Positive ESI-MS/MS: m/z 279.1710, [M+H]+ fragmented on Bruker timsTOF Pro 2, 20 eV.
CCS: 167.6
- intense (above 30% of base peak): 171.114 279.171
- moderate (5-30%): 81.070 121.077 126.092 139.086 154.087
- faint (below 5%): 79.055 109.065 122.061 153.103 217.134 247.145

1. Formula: C15H22N2O3
2. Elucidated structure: COCC1(c2noc(C3CC3C3CC3)n2)CCOCC1
